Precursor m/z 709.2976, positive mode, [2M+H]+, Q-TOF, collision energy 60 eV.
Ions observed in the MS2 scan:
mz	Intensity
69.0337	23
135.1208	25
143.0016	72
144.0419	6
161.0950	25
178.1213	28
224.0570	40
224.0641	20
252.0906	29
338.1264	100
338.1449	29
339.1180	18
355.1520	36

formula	C16H23ClN4O3
groups	amide; piperidine; pyrazole; aryl chloride
smiles	n1(C)ncc(Cl)c1C(=O)N1CCC(CC2OCCC2C(N)=O)CC1
